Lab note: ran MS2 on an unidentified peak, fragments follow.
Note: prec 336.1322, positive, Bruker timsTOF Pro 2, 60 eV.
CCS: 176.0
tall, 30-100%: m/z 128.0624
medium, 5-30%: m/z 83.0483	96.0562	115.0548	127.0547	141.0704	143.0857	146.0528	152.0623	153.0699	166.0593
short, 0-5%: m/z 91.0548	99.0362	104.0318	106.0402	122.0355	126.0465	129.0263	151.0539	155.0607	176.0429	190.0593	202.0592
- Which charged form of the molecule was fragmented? [M+H]+
- So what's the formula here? C17H16F3N3O
- Report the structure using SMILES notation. O=C(Nc1ccn(CC(F)(F)F)n1)C1CC12CCc1ccccc12
- Name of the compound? N-[1-(2,2,2-trifluoroethyl)-1H-pyrazol-3-yl]-2',3'-dihydrospiro[cyclopropane-1,1'-indene]-3-carboxamide
